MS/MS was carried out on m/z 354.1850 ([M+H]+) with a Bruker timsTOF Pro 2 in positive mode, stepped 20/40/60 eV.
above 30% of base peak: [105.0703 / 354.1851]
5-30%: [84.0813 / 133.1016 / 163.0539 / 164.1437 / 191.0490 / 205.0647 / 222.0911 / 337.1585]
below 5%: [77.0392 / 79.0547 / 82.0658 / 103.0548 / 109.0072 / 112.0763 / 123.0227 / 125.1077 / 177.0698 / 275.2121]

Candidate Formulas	C17H27N3O3S (+1.2 ppm), C15H32NO4PS (-3.5 ppm), C13H27N3O8 (-5.9 ppm), C17H27F4NS (-6.5 ppm), C14H31N3O3S2 (-8.4 ppm); 42 CHNOPSFCl formulas within 10 ppm
Formula	C17H27N3O3S
Fragments	337.1585 C17H25N2O3S+; 164.1437 C11H18N+; 133.1016 C10H13+; 105.0703 C8H9+; 84.0813 C5H10N+; 82.0658 C5H8N+; 79.0547 C6H7+; 77.0392 C6H5+
Neutral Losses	H3N (ammonia) to 337.1585
Smiles	Cc1ccccc1CC(C)N(C)C(=O)C1CCN(S(N)(=O)=O)CC1
